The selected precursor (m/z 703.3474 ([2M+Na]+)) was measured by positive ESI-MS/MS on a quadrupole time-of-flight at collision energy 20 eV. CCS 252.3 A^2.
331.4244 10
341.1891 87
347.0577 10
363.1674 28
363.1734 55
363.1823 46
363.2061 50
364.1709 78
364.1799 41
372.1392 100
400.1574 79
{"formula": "C20H24N2O3", "fragments": "363.1674 C20H24N2NaO3+"}
